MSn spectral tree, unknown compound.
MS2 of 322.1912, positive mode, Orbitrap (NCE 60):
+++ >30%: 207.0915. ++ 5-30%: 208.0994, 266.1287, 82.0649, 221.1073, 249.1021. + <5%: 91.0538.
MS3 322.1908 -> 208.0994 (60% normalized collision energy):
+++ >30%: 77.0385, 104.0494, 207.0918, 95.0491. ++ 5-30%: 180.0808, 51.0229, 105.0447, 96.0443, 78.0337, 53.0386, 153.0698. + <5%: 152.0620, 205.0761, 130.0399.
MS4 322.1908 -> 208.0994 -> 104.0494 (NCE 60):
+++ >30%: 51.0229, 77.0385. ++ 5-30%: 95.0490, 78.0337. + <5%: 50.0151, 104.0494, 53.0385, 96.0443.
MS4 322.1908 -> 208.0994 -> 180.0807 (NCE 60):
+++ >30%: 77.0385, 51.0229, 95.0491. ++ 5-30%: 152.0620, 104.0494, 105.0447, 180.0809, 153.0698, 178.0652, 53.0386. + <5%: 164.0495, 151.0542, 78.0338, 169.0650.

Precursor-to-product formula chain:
C20H24N3O+ -(C6H12NO)-> C14H12N2+ -(CH2N)-> C13H10N+
What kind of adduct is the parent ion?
[M+H]+
Proposed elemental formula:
C20H23N3O
Report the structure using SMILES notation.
CC(C)(C)NC(=O)CCc1ccc2nc(-c3ccccc3)[nH]c2c1
